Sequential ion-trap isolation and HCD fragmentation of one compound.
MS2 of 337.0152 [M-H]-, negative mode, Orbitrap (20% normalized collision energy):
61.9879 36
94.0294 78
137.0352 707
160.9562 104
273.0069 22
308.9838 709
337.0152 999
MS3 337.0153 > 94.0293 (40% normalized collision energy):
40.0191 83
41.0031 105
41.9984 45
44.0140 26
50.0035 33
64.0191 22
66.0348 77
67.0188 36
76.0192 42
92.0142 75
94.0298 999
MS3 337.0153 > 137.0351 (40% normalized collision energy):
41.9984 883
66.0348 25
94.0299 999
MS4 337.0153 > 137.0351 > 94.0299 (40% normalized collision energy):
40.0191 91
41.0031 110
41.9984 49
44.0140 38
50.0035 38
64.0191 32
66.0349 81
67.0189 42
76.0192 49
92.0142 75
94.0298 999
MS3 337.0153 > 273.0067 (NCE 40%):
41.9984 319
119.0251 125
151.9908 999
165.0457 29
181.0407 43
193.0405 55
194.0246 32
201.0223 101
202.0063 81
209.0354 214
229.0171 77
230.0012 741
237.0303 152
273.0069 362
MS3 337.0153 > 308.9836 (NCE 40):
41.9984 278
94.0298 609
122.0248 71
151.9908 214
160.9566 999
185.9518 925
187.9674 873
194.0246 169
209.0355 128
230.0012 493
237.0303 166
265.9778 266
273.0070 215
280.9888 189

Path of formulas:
C15H11Cl2N2O3- -(C10H7Cl2NO2)-> C5H4NO-
C15H11Cl2N2O3- -(C9H6Cl2O)-> C6H5N2O2- -(CHNO)-> C5H4NO-
C15H11Cl2N2O3- -(C2H5Cl)-> C13H6ClN2O3-
C15H11Cl2N2O3- -(C2H4)-> C13H7Cl2N2O3-
formula	C15H12Cl2N2O3
smiles	c1(C(=O)NC2CCOc3c2ccc(Cl)c3Cl)cccc(=O)[nH]1
